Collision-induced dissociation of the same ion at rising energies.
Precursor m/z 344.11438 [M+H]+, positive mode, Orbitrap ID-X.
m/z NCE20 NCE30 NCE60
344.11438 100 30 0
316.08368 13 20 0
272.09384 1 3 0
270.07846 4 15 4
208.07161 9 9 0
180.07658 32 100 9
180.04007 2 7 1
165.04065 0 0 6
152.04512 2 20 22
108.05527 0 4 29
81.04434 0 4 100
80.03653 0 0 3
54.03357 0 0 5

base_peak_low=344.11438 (C16H15FN5O3+); base_peak_high=81.04434 (C4H5N2+)
Fragment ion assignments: 316.08368 C14H11FN5O3+; 270.07846 C13H9FN5O+; 180.07658 C8H10N3O2+; 152.04512 C6H6N3O2+; 108.05527 C5H6N3+; 81.04434 C4H5N2+. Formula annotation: C16H14FN5O3. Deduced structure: CCOC(=O)CNc1ncncc1-c1nc(-c2ccccc2F)no1.
